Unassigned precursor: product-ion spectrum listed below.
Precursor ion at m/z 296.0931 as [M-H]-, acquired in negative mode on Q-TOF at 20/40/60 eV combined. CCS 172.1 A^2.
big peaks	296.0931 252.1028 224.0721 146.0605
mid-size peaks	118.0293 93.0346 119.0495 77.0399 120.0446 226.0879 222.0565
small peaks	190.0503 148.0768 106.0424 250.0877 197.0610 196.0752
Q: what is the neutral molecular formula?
C17H15NO4
Molecule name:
3-(2,3,4,5-tetrahydro-1,4-benzoxazepine-4-carbonyl)benzoic acid
Predicted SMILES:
c1ccc(C(=O)O)cc1C(=O)N1CCOc2ccccc2C1
